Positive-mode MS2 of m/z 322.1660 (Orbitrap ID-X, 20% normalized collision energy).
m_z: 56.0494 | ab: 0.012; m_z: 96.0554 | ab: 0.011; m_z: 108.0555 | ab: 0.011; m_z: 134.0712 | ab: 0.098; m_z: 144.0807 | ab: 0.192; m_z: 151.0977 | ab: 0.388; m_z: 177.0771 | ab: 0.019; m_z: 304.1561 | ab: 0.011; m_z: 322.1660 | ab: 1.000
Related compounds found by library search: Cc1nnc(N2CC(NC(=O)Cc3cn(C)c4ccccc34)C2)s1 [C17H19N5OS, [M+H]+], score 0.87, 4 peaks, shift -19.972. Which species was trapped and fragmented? [M+H]+. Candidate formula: C18H19N5O. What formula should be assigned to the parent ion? C18H20N5O+. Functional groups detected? amide, benzene ring, indole, pyrimidine. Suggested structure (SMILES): c1ccnc(NC2CN(C(=O)Cc3cn(C)c4ccccc34)C2)n1.
